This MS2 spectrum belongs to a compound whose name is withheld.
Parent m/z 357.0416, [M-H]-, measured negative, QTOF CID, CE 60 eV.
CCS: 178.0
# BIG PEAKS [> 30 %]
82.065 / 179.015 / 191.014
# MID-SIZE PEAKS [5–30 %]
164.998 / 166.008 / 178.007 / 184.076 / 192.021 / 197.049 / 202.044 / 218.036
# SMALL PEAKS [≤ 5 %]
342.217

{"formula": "C15H16Cl2N2O4", "smiles": "CNC(=O)C1CCC(C(=O)O)N(C(=O)c2cc(Cl)ccc2Cl)C1"}
